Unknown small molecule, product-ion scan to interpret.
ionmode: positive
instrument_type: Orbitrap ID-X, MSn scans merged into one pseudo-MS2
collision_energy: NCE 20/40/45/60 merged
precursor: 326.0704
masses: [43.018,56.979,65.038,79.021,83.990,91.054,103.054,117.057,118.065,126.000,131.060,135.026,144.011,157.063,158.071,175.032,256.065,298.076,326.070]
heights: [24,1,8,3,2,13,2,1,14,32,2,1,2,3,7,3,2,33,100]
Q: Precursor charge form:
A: [M+H]+
Q: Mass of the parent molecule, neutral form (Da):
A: 325.0633
Q: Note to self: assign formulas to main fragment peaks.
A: 298.076 C14H12N5OS+; 91.054 C7H7+
Q: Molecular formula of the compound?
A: C15H11N5O2S
Q: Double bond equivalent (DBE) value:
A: 13
Q: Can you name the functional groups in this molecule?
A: benzene ring
Q: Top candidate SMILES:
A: Cc1ccc(-c2nnc3sc(-c4cc(C)on4)nn3c2=O)cc1
